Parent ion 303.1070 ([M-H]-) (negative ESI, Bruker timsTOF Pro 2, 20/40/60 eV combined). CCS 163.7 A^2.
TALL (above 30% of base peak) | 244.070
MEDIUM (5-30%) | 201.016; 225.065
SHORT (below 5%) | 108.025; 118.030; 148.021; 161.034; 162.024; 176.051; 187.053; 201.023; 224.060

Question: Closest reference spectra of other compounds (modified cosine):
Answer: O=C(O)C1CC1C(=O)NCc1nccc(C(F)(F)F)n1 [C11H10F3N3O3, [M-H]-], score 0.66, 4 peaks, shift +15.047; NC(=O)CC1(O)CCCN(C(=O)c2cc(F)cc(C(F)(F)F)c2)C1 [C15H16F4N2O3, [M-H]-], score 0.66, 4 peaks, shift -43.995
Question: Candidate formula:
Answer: C12H15F3N4O2
Question: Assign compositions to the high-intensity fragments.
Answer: 244.070 C10H9F3N3O-, 225.065 C11H8F3N2-
Question: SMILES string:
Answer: NC(=O)CC1(O)CCCN(c2ccc(C(F)(F)F)nn2)C1
